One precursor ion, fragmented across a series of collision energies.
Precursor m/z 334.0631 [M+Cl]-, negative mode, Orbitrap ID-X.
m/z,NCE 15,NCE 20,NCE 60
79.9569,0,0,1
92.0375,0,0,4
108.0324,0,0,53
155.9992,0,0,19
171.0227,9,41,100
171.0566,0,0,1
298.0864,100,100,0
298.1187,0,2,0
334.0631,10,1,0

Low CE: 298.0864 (C12H16N3O4S-) most intense. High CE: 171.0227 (C6H7N2O2S-) most intense.
fragments: 298.0864 C12H16N3O4S-, 171.0227 C6H7N2O2S-
formula: C12H17N3O4S
smiles: CS(=O)(=O)c1ccc(NC(=O)NC2CCOCC2)cn1
name: 3-(6-methanesulfonylpyridin-3-yl)-1-(oxan-4-yl)urea
